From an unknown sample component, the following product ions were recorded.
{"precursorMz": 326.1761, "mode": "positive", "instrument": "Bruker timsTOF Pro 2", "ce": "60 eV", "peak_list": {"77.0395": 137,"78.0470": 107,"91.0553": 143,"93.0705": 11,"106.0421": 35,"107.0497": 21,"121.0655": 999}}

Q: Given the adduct [M+H]+, what is the neutral mass? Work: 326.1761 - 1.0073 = 325.1688 Da.
My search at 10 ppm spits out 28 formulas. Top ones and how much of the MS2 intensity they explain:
C17H24FNO4 -0.3 ppm, 100%
C20H23NO3 +3.2 ppm, 100%
C18H20FN5 -4.5 ppm, 100%
Fragment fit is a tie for C20H23NO3 and C18H20FN5. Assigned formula C20H23NO3 (+3.2 ppm, RDBE 10).
Fragment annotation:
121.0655 C8H9O+, loss of C12H15NO2; methoxybenzyl
106.0421 C7H6O+, loss of C13H18NO2
91.0553 C7H7+, loss of C13H17NO3; benzyl/tropylium
78.0470 C6H6+, loss of C14H18NO3
77.0395 C6H5+, loss of C14H19NO3; phenyl
The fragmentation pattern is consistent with COc1ccc(CN(C(=O)CCc2ccccc2O)C2CC2)cc1, formula C20H23NO3.
